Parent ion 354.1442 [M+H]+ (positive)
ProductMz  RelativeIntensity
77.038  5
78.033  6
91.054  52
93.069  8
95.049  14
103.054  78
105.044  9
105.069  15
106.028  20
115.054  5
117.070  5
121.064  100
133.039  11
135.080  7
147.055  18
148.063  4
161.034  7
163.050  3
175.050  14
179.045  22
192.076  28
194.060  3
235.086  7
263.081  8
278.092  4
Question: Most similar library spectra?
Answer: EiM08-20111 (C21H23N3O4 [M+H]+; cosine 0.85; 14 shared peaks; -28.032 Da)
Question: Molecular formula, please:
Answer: C19H19N3O4
Question: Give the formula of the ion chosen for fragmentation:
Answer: C19H20N3O4+
Question: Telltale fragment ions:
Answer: 91.054 = benzyl/tropylium
Question: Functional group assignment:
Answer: ester; amide; methoxy; benzene ring; pyridine
Question: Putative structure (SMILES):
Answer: COC(=O)C(Cc1ccccc1)NC(=O)c1cc(C)nc2onc(C)c12
Question: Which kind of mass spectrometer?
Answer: Orbitrap ID-X
Question: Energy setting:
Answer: NCE 60%
